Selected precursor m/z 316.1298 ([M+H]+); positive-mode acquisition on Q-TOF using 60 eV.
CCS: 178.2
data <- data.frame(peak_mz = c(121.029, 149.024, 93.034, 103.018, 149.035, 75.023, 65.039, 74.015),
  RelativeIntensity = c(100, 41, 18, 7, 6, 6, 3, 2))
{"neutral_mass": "315.1219", "formula": "C16H17N3O4", "groups": "carboxylic acid; amide; benzene ring; piperidine", "smiles": "Cc1noc(C2CCN(C(=O)c3cccc(C(=O)O)c3)CC2)n1", "name": "3-[4-(3-methyl-1,2,4-oxadiazol-5-yl)piperidine-1-carbonyl]benzoic acid"}
